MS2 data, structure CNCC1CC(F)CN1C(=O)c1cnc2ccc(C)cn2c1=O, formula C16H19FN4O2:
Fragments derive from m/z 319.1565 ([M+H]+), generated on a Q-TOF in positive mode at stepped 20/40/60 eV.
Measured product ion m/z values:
# over 30%
92.0500, 319.1571, 187.0507, 161.0714, 119.0609
# 5 to 30%
211.0882, 189.0663, 288.1148, 143.0985, 301.1467, 133.0765, 109.0766, 218.0929, 159.0932
# up to 5%
102.0719, 173.0715, 110.0604, 80.0501, 131.0984, 123.0923
CCS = 178.6
